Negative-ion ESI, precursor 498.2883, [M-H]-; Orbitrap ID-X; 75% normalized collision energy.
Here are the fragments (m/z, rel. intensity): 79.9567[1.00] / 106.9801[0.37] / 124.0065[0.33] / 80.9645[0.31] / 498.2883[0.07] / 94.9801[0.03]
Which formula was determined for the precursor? C26H44NO6S-
Based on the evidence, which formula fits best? C26H45NO6S
Which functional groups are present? amide, alcohol, sulfonic acid, steroid-type tetracycle
SMILES: O=S(=O)(O)CCNC(=O)CCC(C)C1CCC2C3C(O)CC4CC(O)CCC4(C)C3CCC12C
